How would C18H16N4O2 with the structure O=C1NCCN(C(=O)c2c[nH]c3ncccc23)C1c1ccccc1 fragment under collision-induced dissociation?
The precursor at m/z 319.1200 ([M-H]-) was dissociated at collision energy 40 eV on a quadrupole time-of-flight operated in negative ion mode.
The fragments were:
LOW [below 5%]: [145.0436]
MID [5-30%]: [172.0485	231.0842	275.0691 [C16H9N3O2-]]
HIGH [above 30% of base peak]: [116.0377 [C7H4N2-]	128.0373 [C8H4N2-]	142.0409 [C8H4N3-]	144.0322 [C8H4N2O-]]
